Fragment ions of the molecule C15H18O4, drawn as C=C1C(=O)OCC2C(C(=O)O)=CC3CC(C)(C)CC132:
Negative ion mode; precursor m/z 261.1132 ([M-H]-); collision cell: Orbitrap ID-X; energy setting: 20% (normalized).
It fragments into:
ms2 = {173.1335: 28, 189.1284: 4, 217.1230: 82, 261.1122: 100}
